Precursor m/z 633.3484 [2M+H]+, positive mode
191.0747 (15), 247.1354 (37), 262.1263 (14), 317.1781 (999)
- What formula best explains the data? C17H21FN4O
- Peak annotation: 247.1354 C13H16FN4+
- Functional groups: amide, benzene ring, aryl fluoride
- Candidate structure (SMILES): CCCC(=O)Nc1cc(-c2nnc3n2CCCCC3)ccc1F
- Instrument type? Bruker timsTOF Pro 2
- Which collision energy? 60 eV
- CCS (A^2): 250.3
